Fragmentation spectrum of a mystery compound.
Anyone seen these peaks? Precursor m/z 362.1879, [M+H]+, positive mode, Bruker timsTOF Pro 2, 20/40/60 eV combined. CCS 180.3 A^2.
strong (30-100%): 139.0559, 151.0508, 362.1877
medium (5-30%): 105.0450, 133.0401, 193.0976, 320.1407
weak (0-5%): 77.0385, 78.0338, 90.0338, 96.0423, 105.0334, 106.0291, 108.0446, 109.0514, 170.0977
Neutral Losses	C3H6 (propene) to 320.1407
Formula	C19H24FN3O3
Smiles	C(NC(=O)N(C)Cc1ccc(OC)c(F)c1)c1ccc(OCCC)nc1
